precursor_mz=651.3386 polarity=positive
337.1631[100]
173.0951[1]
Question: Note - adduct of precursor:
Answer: [2M+Na]+
Question: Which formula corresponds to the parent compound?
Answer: C17H22N4O2
Question: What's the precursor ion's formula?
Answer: C34H44N8NaO4+
Question: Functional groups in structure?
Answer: amide, pyrrolidine, furan
Question: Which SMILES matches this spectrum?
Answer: Cc1cc(C(=O)N2CCCC2c2ccc(N(C)C)nn2)c(C)o1
Question: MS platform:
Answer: Bruker timsTOF Pro 2
Question: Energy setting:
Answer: 20/40/60 eV combined
Question: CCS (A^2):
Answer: 255.0
